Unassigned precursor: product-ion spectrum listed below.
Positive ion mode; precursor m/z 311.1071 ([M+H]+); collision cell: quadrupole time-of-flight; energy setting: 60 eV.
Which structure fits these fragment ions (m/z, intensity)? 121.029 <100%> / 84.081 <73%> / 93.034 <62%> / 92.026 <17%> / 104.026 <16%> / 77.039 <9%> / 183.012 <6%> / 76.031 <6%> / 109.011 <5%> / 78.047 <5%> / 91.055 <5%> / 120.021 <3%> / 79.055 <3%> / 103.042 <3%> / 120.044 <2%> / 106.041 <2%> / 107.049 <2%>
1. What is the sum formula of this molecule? C14H18N2O4S
2. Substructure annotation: amide; lactam; sulfone; benzene ring
3. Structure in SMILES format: CS(=O)(=O)c1ccc(C(=O)NC2CCCCNC2=O)cc1
4. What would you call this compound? 4-methanesulfonyl-N-(2-oxoazepan-3-yl)benzamide
